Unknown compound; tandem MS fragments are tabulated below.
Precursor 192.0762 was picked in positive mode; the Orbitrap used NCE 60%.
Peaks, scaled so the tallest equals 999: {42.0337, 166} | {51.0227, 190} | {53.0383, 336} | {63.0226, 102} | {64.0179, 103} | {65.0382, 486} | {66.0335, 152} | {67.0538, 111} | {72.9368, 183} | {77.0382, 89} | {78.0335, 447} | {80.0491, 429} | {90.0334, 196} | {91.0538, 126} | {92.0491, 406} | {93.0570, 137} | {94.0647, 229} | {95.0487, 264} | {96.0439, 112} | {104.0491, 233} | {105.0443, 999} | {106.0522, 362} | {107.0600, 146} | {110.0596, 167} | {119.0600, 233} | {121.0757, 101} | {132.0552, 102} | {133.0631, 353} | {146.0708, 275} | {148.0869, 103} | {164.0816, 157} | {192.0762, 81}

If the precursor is [M+H]+, then M = 192.0762 - 1.0073 = 191.0689 Da.
There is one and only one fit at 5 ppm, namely C9H9N3O2 (error -2.9 ppm, RDBE 7).
Subformula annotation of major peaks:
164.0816 C8H10N3O+, loss of carbon monoxide (CO)
148.0869 C8H10N3+, loss of carbon dioxide (CO2)
146.0708 C8H8N3+, loss of formic acid (or H2O + CO) (CH2O2)
133.0631 C7H7N3+, loss of C2H3O2
132.0552 C7H6N3+, loss of C2H4O2
Conclusion: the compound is Cc1cc(C(=O)O)c2cnn(C)c2n1, formula C9H9N3O2.
